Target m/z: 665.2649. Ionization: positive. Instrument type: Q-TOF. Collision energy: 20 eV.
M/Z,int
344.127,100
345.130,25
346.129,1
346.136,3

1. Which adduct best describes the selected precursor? [2M+Na]+
2. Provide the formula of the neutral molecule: C17H20FNO4
